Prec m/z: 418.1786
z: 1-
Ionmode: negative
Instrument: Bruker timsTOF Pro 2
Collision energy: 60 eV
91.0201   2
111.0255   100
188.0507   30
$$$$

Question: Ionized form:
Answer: [M+HCOO]-
Question: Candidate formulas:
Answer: C20H24FN3O3 (+0.6 ppm), C15H24F5N3O2 (+4.1 ppm), C11H29FN7O2PS (-5.7 ppm), C13H29FN3O6P (+7.0 ppm), C15H30F3N3S2 (-7.8 ppm); 67 CHNOPSFCl formulas within 10 ppm
Question: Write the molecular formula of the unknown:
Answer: C20H24FN3O3
Question: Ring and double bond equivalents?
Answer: 10
Question: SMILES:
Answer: CC1(C)CC(NC(=O)NCc2ccc(Oc3ccc(F)cc3)nc2)CCO1
